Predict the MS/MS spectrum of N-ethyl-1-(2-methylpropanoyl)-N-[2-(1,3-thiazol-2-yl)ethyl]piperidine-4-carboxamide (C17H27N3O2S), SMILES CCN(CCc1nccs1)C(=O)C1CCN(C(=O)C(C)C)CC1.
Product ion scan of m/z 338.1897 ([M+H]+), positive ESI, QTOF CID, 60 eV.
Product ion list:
67.054 3
68.050 2
77.039 3
82.065 4
84.081 85
94.066 19
100.022 63
112.022 97
112.077 100
